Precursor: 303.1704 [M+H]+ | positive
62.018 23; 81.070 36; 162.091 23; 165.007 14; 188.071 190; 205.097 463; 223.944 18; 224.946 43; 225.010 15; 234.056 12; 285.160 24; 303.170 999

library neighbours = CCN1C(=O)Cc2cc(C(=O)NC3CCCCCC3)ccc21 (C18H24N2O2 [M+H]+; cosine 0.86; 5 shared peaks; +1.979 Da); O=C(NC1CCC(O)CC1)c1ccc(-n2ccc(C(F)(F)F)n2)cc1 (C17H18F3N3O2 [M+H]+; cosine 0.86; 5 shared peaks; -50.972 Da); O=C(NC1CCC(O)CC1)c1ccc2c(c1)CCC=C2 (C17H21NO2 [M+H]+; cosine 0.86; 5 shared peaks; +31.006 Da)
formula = C17H22N2O3
smiles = N1C(=O)C(C)(C)c2cc(C(=O)NC3CCC(O)CC3)ccc21
instrument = Orbitrap ID-X
collision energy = NCE 20%
